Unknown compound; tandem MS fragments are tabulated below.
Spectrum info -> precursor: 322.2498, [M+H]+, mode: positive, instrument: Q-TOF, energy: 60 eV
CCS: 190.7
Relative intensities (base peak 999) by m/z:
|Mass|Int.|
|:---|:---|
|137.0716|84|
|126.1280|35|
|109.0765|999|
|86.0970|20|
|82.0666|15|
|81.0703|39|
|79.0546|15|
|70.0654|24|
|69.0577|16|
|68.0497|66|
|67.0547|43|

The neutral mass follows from [M+H]+ as 322.2498 - 1.0073 = 321.2425 Da.
Mass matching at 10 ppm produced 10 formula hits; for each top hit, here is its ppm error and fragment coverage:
C16H36NO3P -2.4 ppm, 87%
C18H31N3O2 +2.8 ppm, 100%
C23H31N -9.7 ppm, 20%
Fragment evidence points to C18H31N3O2; deviation +2.8 ppm, 5 rings plus double bonds.
Interpretation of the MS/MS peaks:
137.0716 C7H9N2O+, loss of C11H23NO
109.0765 C6H9N2+, loss of C12H23NO2
81.0703 C6H9+, loss of C12H23N3O2
68.0497 C4H6N+, loss of C14H26N2O2
67.0547 C5H7+, loss of C13H25N3O2
Fragment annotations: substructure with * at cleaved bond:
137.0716 *C(=O)Cc1c(C)nn(*)c1C
109.0765 *Cc1c(C)nn(*)c1C
The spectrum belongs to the C18H31N3O2 compound Cc1nn(C(C)C)c(C)c1CC(=O)NC1CC(C)(C)OC1(C)C.
